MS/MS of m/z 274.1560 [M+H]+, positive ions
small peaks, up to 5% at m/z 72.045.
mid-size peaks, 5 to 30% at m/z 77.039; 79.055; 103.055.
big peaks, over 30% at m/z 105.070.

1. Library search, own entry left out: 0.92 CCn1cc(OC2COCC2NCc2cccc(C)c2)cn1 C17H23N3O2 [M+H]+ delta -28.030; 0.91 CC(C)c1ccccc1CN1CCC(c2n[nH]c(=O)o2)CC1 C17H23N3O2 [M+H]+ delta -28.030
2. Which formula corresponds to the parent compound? C15H19N3O2
3. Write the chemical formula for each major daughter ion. 105.070 C8H9+; 103.055 C8H7+; 79.055 C6H7+; 77.039 C6H5+
4. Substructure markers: 77.039 = phenyl
5. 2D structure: Cc1noc(C)c1NC(=O)N(C)C(C)c1ccccc1
6. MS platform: Bruker timsTOF Pro 2
7. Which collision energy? 40 eV
8. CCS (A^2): 160.6
